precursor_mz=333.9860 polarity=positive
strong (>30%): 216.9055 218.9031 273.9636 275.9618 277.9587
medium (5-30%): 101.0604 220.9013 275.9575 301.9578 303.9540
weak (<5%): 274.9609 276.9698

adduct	[M+H]+
formula	C12H13BrClNO3
fragments	301.9578 C11H10BrClNO2+, 273.9636 C10H10BrClNO+, 216.9055 C7H3BrClO+, 101.0604 C5H9O2+
smiles	CC(C)(NC(=O)c1cc(Br)ccc1Cl)C(=O)OC
instrument	Bruker timsTOF Pro 2
collision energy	20 eV
ccs	161.2
